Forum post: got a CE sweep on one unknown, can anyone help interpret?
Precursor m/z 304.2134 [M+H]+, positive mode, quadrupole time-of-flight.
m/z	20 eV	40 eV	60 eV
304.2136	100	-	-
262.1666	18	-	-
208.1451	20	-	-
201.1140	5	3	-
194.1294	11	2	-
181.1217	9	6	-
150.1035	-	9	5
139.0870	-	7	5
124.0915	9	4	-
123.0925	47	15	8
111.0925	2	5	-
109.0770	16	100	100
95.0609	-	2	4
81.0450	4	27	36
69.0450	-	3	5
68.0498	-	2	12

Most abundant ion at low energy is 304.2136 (C16H26N5O+); at high energy it is 109.0770 (C6H9N2+).
- What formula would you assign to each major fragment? 262.1666 C13H20N5O+, 208.1451 C11H18N3O+, 194.1294 C10H16N3O+, 123.0925 C7H11N2+, 109.0770 C6H9N2+, 81.0450 C4H5N2+, 68.0498 C4H6N+
- Which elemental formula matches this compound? C16H25N5O
- Annotated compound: 3-(3,5-dimethyl-1H-pyrazol-4-yl)-4-{[1-(propan-2-yl)-1H-pyrazol-5-yl]methyl}morpholine
- SMILES: C(C)(C)n1nccc1CN1CCOCC1c1c(C)n[nH]c1C
